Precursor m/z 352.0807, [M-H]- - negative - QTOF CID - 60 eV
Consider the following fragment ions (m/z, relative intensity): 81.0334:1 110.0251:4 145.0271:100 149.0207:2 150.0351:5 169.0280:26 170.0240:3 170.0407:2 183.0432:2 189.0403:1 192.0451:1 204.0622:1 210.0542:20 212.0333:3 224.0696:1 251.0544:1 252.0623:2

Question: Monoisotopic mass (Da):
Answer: 353.0875
Question: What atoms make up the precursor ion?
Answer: C17H13F3NO4-
Question: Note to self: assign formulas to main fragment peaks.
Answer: 210.0542 C11H7F3N-; 169.0280 C9H4F3-; 145.0271 C7H4F3-
Question: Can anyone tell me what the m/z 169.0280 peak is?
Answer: C9H4F3-
Question: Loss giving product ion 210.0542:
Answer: C6H6O4
Question: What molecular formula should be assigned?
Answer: C17H14F3NO4
Question: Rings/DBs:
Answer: 10
Question: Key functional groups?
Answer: carboxylic acid; amide; benzene ring; furan; trifluoromethyl
Question: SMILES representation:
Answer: O=C(O)c1coc(C(=O)NC2(c3cccc(C(F)(F)F)c3)CCC2)c1
